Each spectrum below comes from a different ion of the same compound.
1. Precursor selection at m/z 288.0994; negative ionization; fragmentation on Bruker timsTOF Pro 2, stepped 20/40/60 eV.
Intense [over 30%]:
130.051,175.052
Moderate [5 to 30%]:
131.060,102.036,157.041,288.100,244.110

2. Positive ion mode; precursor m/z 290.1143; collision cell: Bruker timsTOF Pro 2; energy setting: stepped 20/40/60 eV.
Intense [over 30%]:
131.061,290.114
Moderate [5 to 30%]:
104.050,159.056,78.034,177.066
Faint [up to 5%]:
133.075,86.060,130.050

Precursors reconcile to 289.1067 from 288.0994 as [M-H]-; 289.1070 from 290.1143 as [M+H]+.
Which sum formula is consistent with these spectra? C14H15N3O4. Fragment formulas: from the [M+H]+ precursor, 159.056 C9H7N2O+, 133.075 C8H9N2+, 131.061 C8H7N2+, 86.060 C4H8NO+, 78.034 C5H4N+. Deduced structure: O=C(O)C1COCCN1C(=O)Cc1cnn2ccccc12.
